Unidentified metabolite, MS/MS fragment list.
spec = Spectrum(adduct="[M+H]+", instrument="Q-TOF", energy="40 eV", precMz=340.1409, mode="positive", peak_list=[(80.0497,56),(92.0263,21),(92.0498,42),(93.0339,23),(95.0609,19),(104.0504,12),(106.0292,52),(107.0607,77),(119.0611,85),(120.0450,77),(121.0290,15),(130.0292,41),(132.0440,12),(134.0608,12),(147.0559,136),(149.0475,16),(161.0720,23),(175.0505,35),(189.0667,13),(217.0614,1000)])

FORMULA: C17H17N5O3
SMILES: Cc1nc(COc2cccc(C(=O)N3CCc4[nH]ncc4C3)c2)no1
